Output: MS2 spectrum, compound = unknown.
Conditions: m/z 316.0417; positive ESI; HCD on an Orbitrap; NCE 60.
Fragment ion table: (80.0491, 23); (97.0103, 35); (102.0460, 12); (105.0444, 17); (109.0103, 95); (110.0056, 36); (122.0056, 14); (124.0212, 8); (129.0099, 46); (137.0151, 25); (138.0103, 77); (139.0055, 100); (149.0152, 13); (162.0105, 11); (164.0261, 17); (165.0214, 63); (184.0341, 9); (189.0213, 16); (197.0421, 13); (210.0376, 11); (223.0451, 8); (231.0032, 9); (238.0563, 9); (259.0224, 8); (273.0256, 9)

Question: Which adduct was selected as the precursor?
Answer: [M+H]+
Question: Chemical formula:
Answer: C14H10ClN5S
Question: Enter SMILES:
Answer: c1ccc(C2=CC(c3ccc(Cl)cc3)n3nnnc3N2)s1
Question: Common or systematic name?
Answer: 7-(4-chlorophenyl)-5-(2-thienyl)-4,7-dihydrotetraazolo[1,5-a]pyrimidine
